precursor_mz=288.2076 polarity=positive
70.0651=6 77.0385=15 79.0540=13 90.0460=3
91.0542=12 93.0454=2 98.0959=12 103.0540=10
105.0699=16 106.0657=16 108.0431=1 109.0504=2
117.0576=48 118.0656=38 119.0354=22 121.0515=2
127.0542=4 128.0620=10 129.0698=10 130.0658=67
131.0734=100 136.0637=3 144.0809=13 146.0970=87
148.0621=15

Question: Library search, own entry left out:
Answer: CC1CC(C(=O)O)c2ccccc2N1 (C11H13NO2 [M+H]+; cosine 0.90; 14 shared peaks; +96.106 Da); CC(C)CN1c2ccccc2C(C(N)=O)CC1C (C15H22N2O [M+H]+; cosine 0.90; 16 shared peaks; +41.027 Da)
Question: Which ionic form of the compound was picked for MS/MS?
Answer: [M+H]+
Question: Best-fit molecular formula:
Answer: C17H25N3O
Question: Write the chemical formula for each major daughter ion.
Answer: 146.0970 C10H12N+, 131.0734 C9H9N+, 130.0658 C9H8N+
Question: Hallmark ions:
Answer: 77.0385 = phenyl
Question: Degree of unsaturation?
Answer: 7
Question: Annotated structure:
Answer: C1C(C)Nc2ccccc2C1C(=O)NC1CCN(C)CC1
Question: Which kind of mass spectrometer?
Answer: Bruker timsTOF Pro 2
Question: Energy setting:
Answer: 60 eV
Question: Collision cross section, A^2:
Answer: 169.4
